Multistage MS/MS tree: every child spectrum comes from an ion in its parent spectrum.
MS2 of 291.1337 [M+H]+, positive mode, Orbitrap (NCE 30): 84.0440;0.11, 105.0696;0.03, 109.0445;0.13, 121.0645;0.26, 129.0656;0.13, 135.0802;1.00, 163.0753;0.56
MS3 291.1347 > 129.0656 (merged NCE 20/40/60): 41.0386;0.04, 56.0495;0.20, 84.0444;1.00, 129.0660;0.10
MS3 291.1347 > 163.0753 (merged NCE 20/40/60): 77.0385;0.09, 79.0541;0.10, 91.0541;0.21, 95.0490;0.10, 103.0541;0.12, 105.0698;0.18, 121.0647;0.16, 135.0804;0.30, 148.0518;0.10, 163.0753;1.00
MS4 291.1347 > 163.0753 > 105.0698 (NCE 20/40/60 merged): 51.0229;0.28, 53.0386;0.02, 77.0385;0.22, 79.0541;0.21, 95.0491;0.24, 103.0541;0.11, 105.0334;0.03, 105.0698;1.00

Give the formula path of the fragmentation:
C15H19N2O4+ -(C10H10O2)-> C5H9N2O2+
C15H19N2O4+ -(C5H8N2O2)-> C10H11O2+ -(C2H2O2)-> C8H9+
{"formula": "C15H18N2O4", "smiles": "C1(=O)NC(=O)CCC1NC(=O)CCc1cccc(OC)c1"}
